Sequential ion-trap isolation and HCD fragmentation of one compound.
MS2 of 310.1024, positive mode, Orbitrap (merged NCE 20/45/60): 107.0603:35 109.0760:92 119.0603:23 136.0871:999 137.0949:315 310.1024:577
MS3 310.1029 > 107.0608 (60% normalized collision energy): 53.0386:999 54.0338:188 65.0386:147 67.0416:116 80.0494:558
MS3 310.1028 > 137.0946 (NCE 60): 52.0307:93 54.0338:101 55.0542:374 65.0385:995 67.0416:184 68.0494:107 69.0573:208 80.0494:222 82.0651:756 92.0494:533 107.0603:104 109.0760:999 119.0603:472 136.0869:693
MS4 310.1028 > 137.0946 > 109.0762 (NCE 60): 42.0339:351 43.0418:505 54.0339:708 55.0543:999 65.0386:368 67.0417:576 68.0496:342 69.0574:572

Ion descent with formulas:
C14H17FN3O2S+ -(C8H10FNO2S)-> C6H7N2+
C14H17FN3O2S+ -(C7H6FO2S)-> C7H11N3+ -(CH2N)-> C6H9N2+
- How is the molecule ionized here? [M+H]+
- Give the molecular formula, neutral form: C14H16FN3O2S
- Inferred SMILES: Cc1ccc(S(=O)(=O)Nc2c3c(nn2C)CCC3)c(F)c1
